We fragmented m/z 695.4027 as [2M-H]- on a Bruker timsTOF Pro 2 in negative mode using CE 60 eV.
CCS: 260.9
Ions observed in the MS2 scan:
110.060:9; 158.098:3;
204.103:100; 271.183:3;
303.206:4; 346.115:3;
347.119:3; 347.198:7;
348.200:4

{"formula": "C19H28N2O4", "smiles": "CCC(C)(CNC(=O)N1CCC(c2ccccc2C(=O)O)CC1)OC", "name": "2-{1-[(2-methoxy-2-methylbutyl)carbamoyl]piperidin-4-yl}benzoic acid"}
